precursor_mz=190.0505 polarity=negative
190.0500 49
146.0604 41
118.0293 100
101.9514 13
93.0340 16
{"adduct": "[M-H]-", "neutral_mass": "191.0582", "formula": "C10H9NO3", "neutral_losses": "CO2 (carbon dioxide) to 146.0604", "rdbe": "7", "smiles": "O=C(O)CCc1nc2ccccc2o1", "instrument": "Orbitrap ID-X", "collision_energy": "merged NCE 20/30/60"}
